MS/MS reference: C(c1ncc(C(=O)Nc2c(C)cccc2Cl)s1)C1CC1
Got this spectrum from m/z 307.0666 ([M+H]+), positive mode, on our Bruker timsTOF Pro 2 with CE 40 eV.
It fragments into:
98.006;1.00 = C4H4NS+ / 99.014;0.39 = C4H5NS+ / 140.054;0.31 = C7H10NS+ / 166.007;0.27 = C8H5ClNO+ / 141.035;0.15 / 125.030;0.15 = C6H7NS+ / 230.052;0.10 / 124.994;0.10 / 180.022;0.09 / 195.999;0.05 / 140.028;0.05 = C7H7ClN+ / 126.001;0.05 = C5H4NOS+ / 138.038;0.05 = C7H8NS+ / 96.999;0.04 = C4H3NS+ / 124.022;0.04 = C6H6NS+ / 189.025;0.04
